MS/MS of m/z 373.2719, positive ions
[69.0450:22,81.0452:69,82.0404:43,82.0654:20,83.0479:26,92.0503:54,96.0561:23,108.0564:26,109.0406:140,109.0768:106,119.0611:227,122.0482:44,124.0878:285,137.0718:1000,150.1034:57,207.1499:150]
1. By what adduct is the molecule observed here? [M+H]+
2. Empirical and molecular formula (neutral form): C20H32N6O
3. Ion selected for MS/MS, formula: C20H33N6O+
4. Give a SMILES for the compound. CC(C)CCn1ncc(C(=O)NC(C)c2nnc3n2CCCC3)c1C(C)C
5. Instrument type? Bruker timsTOF Pro 2
6. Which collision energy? 60 eV
7. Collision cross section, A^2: 204.3
